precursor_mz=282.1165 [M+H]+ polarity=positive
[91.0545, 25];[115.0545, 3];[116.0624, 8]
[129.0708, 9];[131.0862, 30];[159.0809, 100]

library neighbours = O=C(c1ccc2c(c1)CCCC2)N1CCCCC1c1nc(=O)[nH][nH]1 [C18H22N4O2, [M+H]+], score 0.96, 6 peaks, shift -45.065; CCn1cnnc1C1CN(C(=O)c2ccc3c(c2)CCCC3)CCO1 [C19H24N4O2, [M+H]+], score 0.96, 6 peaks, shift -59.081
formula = C14H19NO3S
fragments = 159.0809 C11H11O+; 131.0862 C10H11+; 91.0545 C7H7+
name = N-(2-methanesulfonylethyl)-5,6,7,8-tetrahydronaphthalene-2-carboxamide
smiles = CS(=O)(=O)CCNC(=O)c1ccc2c(c1)CCCC2
instrument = Bruker timsTOF Pro 2
collision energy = 40 eV
ccs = 167.0
